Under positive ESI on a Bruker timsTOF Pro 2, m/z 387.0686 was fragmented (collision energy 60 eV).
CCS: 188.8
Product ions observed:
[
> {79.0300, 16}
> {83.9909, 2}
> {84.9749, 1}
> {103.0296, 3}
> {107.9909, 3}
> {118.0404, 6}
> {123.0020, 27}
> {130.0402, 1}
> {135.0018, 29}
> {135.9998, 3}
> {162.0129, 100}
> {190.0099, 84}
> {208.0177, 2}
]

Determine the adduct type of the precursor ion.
[M+H]+
What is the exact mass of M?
386.0604
Interpreted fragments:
162.0129 C7H4N3S+; 123.0020 C5H3N2S+; 79.0300 C4H3N2+
m/z 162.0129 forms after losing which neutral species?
C11H12ClNO2
What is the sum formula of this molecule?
C18H15ClN4O2S
In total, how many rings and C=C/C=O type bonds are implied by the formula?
13
Compound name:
8-chloro-2-ethyl-4-[2-(pyrazin-2-yl)-1,3-thiazole-4-carbonyl]-3,4-dihydro-2H-1,4-benzoxazine
Structure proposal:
CCC1CN(C(=O)c2csc(-c3cnccn3)n2)c2cccc(Cl)c2O1
